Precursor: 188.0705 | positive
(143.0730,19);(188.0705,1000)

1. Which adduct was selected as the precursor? [M+H]+
2. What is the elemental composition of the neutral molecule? C11H9NO2
3. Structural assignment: O=C(O)Cc1cncc2ccccc12
4. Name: 2-(isoquinolin-4-yl)acetic acid
5. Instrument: Orbitrap ID-X
6. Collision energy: NCE 20
